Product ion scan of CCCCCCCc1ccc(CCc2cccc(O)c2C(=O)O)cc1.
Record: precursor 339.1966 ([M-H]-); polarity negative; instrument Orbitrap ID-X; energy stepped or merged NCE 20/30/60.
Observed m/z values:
tall, >30%:
106.042 295.205 339.195
medium, 5-30%:
92.026 121.029
